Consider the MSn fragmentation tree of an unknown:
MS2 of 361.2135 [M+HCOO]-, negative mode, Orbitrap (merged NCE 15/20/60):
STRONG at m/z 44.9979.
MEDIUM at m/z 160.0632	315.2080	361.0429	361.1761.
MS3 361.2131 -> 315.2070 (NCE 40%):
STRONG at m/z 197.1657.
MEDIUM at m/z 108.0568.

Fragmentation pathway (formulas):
C20H29N2O4- -(CH2O2)-> C19H27N2O2-
{"formula": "C19H28N2O2", "smiles": "CC(C)CC(C)C(=O)NC1CCN(C(=O)C2C=CC=CC=C2)C1"}
